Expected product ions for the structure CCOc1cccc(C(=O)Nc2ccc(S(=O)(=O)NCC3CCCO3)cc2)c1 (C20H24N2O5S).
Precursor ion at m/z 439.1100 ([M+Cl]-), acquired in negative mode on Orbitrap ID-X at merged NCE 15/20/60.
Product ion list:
(122.0238;14) / (239.0937;20) / (303.0428;34) / (403.1324;100)
